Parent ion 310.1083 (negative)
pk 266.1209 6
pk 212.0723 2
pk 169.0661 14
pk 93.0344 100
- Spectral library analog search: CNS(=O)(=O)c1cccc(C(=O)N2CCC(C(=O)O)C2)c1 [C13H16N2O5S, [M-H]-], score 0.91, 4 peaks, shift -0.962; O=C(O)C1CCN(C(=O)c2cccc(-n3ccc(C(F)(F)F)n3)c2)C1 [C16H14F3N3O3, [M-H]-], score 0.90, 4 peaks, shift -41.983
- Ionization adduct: [M-H]-
- What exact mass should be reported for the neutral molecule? 311.1158
- Candidate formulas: C18H17NO4 (-0.6 ppm), C13H20F3NO2S (-3.6 ppm), C11H14F5N5 (-4.4 ppm), C16H16F3NO2 (+7.3 ppm); 41 CHNOPSFCl formulas within 10 ppm
- Which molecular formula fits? C18H17NO4
- Putative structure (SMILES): O=C(O)C1CCN(C(=O)c2cccc(Oc3ccccc3)c2)C1
- Annotated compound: 1-(3-phenoxybenzoyl)pyrrolidine-3-carboxylic acid
- Instrument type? Bruker timsTOF Pro 2
- Energy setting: 40 eV
- Collision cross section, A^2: 246.8
